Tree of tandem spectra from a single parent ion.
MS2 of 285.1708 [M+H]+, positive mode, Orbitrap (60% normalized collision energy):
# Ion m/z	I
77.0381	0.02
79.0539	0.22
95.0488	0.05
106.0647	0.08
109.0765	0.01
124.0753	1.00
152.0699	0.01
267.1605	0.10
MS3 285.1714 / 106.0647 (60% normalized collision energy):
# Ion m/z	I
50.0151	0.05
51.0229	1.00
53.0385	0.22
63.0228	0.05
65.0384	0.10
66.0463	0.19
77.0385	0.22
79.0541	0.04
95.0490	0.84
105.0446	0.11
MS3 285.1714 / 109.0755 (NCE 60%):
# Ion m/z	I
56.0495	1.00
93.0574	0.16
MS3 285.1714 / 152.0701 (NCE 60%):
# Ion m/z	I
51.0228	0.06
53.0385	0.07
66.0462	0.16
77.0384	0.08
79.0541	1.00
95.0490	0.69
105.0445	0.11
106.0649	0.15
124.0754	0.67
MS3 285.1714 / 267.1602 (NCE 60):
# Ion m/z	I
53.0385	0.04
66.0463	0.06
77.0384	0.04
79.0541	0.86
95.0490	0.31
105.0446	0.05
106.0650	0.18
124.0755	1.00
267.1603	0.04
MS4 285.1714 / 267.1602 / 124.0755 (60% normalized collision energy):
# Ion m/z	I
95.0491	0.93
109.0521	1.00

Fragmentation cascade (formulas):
C16H21N4O+, minus C9H13N3O gives C7H8N+
C16H21N4O+, minus C10H12N2O gives C6H9N2+
C16H21N4O+, minus H2O gives C16H19N4+
FORMULA: C16H20N4O
SMILES: CCc1ccnc(C(=O)Nc2cc(C3CCCC3)[nH]n2)c1
